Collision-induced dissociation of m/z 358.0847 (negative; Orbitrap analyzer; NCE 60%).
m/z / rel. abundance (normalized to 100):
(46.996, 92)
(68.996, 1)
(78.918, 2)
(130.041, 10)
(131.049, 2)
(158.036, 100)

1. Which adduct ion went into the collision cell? [M-H]-
2. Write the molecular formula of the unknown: C15H16F3N3O2S
3. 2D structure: CSCC(C)(C)C(=O)Nc1ccc(-c2noc(C(F)(F)F)n2)cc1
